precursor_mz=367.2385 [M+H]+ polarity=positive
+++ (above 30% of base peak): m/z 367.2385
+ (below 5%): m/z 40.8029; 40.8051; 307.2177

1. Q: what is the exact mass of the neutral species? 366.2307
2. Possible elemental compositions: C23H30N2O2 (+1.4 ppm), C13H28F2N8O2 (+2.4 ppm), C22H35ClO2 (-3.6 ppm); 16 CHNOPSFCl formulas within 5 ppm
3. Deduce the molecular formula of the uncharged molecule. C23H30N2O2
4. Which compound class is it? Clavines and derivatives
5. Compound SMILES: CC(C)(C=C)c1[nH]c2cccc3c2c1CC1C3C(OC(C)=O)C(C)CN1C
6. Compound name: Fumigaclavine C
7. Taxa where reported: Aspergillus fumigatus, Aspergillus sydowii
8. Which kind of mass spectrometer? Orbitrap ID-X
9. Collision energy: NCE 20
